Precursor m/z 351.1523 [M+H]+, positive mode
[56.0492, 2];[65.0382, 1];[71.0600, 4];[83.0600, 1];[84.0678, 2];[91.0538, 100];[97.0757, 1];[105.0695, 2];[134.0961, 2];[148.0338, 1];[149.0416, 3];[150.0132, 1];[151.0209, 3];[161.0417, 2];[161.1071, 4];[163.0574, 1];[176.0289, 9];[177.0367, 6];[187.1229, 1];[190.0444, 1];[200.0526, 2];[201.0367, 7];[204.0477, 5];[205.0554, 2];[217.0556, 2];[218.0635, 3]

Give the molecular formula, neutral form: C21H22N2OS
Annotated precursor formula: C21H23N2OS+
Characteristic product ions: 91.0538 = benzyl/tropylium
Please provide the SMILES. Cc1ccc2scc(N3CCN(Cc4ccccc4)CC3)c(=O)c2c1
Instrument: Orbitrap ID-X
Collision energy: NCE 60
